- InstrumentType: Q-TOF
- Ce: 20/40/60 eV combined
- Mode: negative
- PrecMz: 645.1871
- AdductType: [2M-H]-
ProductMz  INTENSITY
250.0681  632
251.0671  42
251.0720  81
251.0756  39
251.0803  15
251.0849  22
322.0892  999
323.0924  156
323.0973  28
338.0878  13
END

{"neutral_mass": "323.0969", "formula": "C16H15F2NO4", "precursor_ion": "C32H29F4N2O8-", "fragments": "322.0892 C16H14F2NO4-; 250.0681 C13H10F2NO2-", "groups": "carboxylic acid, amide, benzene ring, furan, aryl fluoride", "smiles": "Cc1cc(C(=O)N(CCC(=O)O)Cc2ccc(F)c(F)c2)co1"}
